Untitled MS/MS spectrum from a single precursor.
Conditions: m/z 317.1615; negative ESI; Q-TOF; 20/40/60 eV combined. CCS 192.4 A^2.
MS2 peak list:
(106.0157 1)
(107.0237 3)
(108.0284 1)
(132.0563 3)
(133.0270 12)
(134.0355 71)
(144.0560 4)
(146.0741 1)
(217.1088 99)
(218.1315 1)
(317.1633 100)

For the [M-H]- case the neutral comes to 317.1615 + 1.0073 = 318.1688 Da.
Elemental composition C16H22N4O3 (-1.3 ppm, RDBE 8), picked from 25 formulas within 10 ppm.
Explained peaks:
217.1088 C11H13N4O-, loss of C5H8O2
144.0560 C8H6N3-, loss of C8H15NO3
134.0355 C6H4N3O-, loss of C10H17NO2
132.0563 C7H6N3-, loss of C9H15NO3
Fragmentation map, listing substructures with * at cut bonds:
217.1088 *N1CCC(n2c(=O)[nH]c3cccnc32)CC1
134.0355 *n1c(=O)[nH]c2cccnc21
We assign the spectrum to 3-{1-[(2R)-2-hydroxy-3-methylbutanoyl]piperidin-4-yl}-1H,2H,3H-imidazo[4,5-b]pyridin-2-one, formula C16H22N4O3, SMILES CC(C)C(O)C(=O)N1CCC(n2c(=O)[nH]c3cccnc32)CC1.
